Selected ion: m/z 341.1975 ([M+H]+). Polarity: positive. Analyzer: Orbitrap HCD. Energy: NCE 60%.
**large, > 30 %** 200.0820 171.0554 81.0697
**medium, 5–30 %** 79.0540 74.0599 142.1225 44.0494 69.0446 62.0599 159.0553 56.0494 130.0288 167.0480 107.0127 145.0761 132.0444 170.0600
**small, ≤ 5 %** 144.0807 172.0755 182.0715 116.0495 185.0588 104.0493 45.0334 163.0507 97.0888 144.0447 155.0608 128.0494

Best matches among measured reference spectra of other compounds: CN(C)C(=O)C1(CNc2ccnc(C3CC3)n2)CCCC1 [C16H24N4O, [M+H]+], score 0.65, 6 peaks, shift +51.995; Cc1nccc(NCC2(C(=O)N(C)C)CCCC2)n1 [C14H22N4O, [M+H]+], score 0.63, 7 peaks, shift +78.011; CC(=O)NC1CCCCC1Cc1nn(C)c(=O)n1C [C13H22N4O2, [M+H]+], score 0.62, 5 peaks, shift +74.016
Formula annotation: C19H24N4O2
Identify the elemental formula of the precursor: C19H25N4O2+
SMILES: Cn1cc(NC(=O)N2CCOC3(CCCC3)C2)c(-c2ccccc2)n1
Proposed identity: N-(1-methyl-3-phenyl-1H-pyrazol-4-yl)-6-oxa-9-azaspiro[4.5]decane-9-carboxamide
